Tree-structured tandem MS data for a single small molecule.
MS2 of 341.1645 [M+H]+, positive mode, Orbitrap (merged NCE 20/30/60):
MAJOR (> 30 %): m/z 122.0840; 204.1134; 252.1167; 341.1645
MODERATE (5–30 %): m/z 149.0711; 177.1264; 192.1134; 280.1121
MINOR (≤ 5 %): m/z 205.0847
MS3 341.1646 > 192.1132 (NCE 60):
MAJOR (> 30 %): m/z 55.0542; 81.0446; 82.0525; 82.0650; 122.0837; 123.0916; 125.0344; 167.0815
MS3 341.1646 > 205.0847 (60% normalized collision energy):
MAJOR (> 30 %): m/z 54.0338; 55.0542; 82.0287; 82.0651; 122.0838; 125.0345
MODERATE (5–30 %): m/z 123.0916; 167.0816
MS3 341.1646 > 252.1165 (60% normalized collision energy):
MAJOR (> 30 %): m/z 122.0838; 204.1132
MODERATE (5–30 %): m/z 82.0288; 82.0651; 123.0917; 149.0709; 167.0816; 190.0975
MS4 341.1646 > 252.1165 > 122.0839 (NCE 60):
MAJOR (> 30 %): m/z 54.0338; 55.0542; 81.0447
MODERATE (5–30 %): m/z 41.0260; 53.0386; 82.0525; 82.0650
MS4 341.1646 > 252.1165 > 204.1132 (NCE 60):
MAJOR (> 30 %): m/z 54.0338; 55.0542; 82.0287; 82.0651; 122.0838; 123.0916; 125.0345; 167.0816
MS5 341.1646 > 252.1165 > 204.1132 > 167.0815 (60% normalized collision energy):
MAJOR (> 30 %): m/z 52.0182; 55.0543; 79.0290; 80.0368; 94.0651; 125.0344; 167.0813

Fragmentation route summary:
C15H25N4O3S+ -(C5H11NO2S)-> C10H14N3O+
C15H25N4O3S+ -(C5H14NOS)-> C10H11N3O2+
C15H25N4O3S+ -(C3H7NO2)-> C12H18N3OS+ -(C5H8NOS)-> C7H10N2+
C15H25N4O3S+ -(C3H7NO2)-> C12H18N3OS+ -(CH4S)-> C11H14N3O+
What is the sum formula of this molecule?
C15H24N4O3S
Structure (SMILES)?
CON(C)C(=O)C(CCSC)NC(=O)c1cnc2n1CCCC2
